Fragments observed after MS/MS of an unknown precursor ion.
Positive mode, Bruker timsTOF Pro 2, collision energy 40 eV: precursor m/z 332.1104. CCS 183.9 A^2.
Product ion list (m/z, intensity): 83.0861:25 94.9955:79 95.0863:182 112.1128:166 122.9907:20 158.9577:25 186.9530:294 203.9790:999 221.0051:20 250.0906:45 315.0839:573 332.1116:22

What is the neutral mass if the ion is [M+H]+? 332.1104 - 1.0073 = 331.1031 Da.
Elemental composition C13H21N3O3S2 (+2.1 ppm, RDBE 5), picked from 62 formulas within 10 ppm.
Main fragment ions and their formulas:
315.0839 C13H19N2O3S2+, loss of ammonia (H3N)
203.9790 C6H6NO3S2+, loss of C7H16N2
186.9530 C6H3O3S2+, loss of C7H19N3
112.1128 C7H14N+, loss of C6H8N2O3S2
95.0863 C7H11+, loss of C6H11N3O3S2
94.9955 C5H3S+, loss of C8H19N3O3S
Pretty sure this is Cc1sc(C(=O)N2CCCC(C)C2CN)cc1S(N)(=O)=O - formula checks out as C13H21N3O3S2.
